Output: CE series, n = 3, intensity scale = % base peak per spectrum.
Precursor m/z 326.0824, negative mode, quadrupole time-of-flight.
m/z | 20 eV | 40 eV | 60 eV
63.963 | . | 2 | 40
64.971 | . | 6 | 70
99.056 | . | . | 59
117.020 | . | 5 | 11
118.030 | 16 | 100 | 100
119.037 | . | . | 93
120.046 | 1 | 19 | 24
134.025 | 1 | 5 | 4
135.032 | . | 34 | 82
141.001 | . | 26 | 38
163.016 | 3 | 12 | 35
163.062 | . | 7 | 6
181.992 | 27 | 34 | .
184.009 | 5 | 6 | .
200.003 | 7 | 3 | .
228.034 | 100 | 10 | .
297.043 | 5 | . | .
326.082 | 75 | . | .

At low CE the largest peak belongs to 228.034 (C9H10NO4S-); by high CE, 118.030 (C7H4NO-) is largest.
1. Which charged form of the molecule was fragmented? [M-H]-
2. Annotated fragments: 228.034 C9H10NO4S-; 181.992 C7H4NO3S-; 141.001 C6H5O2S-; 135.032 C7H5NO2-; 120.046 C7H6NO-; 119.037 C7H5NO-; 118.030 C7H4NO-; 99.056 C4H7N2O-
3. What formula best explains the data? C13H17N3O5S
4. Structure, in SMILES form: O=S(=O)(c1cccc(C(=O)NOCC)c1)N1CCNC(=O)C1
